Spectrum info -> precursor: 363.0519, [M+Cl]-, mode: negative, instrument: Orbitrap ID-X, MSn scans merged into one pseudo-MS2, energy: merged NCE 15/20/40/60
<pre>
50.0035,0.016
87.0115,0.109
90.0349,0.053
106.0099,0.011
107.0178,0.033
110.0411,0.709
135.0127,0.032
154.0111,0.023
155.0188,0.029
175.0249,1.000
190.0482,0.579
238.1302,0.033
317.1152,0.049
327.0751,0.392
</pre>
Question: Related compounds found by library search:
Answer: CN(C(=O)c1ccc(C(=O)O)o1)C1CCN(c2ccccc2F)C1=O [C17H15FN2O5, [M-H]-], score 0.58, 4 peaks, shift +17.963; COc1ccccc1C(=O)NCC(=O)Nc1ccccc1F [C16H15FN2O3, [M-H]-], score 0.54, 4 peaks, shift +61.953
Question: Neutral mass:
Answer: 328.0835
Question: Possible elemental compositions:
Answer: C11H20O9S (-0.9 ppm), C13H9FN8O2 (-2.3 ppm), C15H12F4N2O2 (-3.0 ppm), C12H21FO5S2 (+3.2 ppm); 37 CHNOPSFCl formulas within 5 ppm
Question: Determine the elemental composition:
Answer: C15H12F4N2O2
Question: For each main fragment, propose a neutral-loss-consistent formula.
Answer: 327.0751 C15H11F4N2O2-; 190.0482 C8H7F3NO-; 110.0411 C6H5FN-; 90.0349 C6H4N-
Question: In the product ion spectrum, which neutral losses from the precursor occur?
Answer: ClH (hydrogen chloride) to 327.0751
Question: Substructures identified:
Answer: methoxy, urea, benzene ring, trifluoromethyl, aryl fluoride
Question: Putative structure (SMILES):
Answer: COc1ccc(C(F)(F)F)cc1NC(=O)Nc1ccccc1F
